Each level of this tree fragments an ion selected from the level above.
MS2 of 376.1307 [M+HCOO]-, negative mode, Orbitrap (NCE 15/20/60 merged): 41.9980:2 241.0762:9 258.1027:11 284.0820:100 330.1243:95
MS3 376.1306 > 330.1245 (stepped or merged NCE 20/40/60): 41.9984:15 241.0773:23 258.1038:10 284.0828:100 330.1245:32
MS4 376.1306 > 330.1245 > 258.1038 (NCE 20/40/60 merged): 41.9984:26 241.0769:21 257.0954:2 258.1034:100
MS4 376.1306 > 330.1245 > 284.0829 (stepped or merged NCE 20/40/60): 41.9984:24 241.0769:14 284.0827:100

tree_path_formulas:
C21H18N3O4- -(CH2O2)-> C20H16N3O2- -(C3H4O2)-> C17H12N3-
C21H18N3O4- -(CH2O2)-> C20H16N3O2- -(C2H6O)-> C18H10N3O-
Anyone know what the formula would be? C20H17N3O2
Top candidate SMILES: CCOC(=O)Nc1cccc(-c2nccc3c2[nH]c2ccccc23)c1
